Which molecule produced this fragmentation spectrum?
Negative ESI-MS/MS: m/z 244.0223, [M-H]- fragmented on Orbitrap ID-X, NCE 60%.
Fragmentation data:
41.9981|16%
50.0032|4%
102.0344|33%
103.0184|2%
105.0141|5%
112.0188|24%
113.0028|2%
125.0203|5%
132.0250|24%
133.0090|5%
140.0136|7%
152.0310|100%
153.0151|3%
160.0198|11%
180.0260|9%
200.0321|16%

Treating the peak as [M-H]- leaves a neutral of 244.0223 + 1.0073 = 245.0296 Da.
Considering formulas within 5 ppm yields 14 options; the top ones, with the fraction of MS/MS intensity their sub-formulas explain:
C10H6F3NO3 -1.6 ppm, 97%
C5H7ClF3N5O +1.9 ppm, 94%
C13H5F2NO2 +3.0 ppm, 94%
C5H12FN3O3S2 -3.4 ppm, 54%
C7H7N3O7 +4.8 ppm, 58%
Final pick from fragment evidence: C10H6F3NO3, at -1.6 ppm, RDBE 7.
Which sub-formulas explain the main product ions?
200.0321 C9H5F3NO-, loss of carbon dioxide (CO2)
160.0198 C9H3FNO-, loss of CH2F2O2
152.0310 C8H4F2N-, loss of C2HFO3
112.0188 C8H2N-, loss of C2H3F3O3
102.0344 C7H4N-, loss of C3HF3O3
Portions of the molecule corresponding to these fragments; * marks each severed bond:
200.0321 *c1cc2c(C(F)(F)F)cc(C)nc2o1
Hence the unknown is Cc1cc(C(F)(F)F)c2cc(C(=O)O)oc2n1, corresponding to C10H6F3NO3.
